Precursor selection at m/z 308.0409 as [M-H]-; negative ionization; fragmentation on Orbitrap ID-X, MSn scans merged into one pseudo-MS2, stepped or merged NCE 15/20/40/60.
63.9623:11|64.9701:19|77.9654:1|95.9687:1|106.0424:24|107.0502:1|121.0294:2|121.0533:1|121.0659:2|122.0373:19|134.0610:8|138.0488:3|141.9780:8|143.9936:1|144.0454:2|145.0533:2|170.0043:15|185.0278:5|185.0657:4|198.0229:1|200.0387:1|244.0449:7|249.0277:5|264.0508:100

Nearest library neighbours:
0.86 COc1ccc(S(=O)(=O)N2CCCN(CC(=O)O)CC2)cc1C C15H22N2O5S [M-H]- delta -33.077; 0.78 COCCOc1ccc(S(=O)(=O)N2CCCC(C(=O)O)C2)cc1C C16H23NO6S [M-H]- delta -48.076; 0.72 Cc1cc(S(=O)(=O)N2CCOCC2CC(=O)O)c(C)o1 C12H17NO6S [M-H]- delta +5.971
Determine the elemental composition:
C11H13F2NO5S
What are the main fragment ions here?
264.0508 C10H12F2NO3S-, 122.0373 C7H6O2-, 106.0424 C7H6O-
Best-matching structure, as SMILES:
COc1ccc(S(=O)(=O)NCC(F)F)c(CC(=O)O)c1
